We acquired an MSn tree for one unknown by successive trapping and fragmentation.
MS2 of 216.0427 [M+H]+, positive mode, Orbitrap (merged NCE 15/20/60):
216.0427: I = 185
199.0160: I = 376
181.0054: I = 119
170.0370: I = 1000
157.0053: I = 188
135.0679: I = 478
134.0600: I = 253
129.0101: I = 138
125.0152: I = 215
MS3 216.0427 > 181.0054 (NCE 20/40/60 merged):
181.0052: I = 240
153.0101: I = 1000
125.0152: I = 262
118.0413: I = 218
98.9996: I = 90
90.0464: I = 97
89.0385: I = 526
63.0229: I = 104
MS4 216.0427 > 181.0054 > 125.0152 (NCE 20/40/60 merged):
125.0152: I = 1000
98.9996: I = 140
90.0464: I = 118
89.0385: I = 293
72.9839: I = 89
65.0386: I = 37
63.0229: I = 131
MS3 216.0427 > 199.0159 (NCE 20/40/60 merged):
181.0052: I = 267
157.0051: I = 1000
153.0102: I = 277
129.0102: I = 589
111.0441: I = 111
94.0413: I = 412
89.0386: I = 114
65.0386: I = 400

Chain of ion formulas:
C9H11ClNO3+ -(H5NO)-> C9H6ClO2+ -(C2O2)-> C7H6Cl+
C9H11ClNO3+ -(H3N)-> C9H8ClO3+
Elemental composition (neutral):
C9H10ClNO3
Any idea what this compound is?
3-Chloro-L-tyrosine
Write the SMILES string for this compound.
C(N)(Cc1ccc(O)c(Cl)c1)C(=O)O
